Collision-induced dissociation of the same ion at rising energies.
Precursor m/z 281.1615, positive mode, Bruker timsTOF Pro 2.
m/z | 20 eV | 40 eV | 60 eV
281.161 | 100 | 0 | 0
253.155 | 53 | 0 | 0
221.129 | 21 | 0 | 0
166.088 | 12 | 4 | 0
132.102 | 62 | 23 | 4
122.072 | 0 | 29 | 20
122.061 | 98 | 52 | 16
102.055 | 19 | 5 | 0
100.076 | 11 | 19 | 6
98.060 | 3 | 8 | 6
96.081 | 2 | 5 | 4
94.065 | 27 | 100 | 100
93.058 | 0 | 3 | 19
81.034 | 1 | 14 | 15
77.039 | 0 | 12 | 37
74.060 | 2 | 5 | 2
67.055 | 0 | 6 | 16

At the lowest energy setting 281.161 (C13H21N4O3+) is the base peak; at the highest, 94.065 (C6H8N+) is.
{"adduct": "[M+H]+", "formula": "C13H20N4O3", "smiles": "COCC1CN(C(=O)C2CCCc3[nH]nnc32)CCO1"}
